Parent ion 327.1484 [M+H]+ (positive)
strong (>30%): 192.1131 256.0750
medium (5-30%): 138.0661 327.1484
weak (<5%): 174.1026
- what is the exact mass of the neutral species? 326.1413
- Which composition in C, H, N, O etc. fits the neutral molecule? C14H22N4O3S
- Precursor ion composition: C14H23N4O3S+
- Functional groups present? alcohol, sulfonamide, piperidine, pyrrolidine, pyrimidine
- Identify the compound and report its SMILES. O=S(=O)(C1CCN(c2nccc(CO)n2)CC1)N1CCCC1
- Instrument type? Orbitrap ID-X
- Which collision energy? 20% (normalized)
